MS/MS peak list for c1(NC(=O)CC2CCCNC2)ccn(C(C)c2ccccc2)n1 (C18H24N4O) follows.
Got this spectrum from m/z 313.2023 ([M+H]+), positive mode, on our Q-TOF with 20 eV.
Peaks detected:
mz:84.056 int:163 = C3H6N3+
mz:105.070 int:254 = C8H9+
mz:126.092 int:359 = C7H12NO+
mz:188.119 int:522 = C11H14N3+
mz:209.141 int:341 = C10H17N4O+
mz:313.203 int:999 = C18H25N4O+
